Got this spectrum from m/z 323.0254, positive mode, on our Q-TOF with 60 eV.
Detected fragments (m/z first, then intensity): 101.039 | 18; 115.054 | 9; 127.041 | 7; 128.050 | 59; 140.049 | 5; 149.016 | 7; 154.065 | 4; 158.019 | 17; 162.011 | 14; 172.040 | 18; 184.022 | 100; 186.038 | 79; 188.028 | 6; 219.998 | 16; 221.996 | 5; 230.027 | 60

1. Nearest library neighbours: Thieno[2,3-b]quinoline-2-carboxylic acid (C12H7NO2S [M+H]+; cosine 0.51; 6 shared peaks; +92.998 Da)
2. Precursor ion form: [M+H]+
3. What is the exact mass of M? 322.0179
4. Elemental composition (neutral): C14H11ClN2O3S
5. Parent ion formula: C14H12ClN2O3S+
6. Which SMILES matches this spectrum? c1(C=Cc2ccc(C(=O)O)cc2Cl)ncc(C(=O)NC)s1
